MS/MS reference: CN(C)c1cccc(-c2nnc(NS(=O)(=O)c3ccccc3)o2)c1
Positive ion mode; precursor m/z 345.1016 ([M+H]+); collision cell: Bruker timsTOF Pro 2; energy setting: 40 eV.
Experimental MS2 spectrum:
#mass	norm. int.
204.101	100
203.093	85
121.089	51
148.076	41
120.081	28
77.039	20
161.073	20
189.078	10
163.087	9
145.077	9
146.083	6
173.071	6
160.088	5
119.073	4
